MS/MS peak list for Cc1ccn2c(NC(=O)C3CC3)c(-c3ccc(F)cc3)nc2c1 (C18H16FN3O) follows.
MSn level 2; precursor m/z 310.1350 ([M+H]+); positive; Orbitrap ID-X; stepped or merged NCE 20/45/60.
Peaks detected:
large [over 30%]: 310.1349 69.0332
medium [5 to 30%]: 242.1088 241.1010 215.0979 134.0399 110.0599 93.0571
small [up to 5%]: 282.1404 268.0881 109.0520 108.0680 41.0385
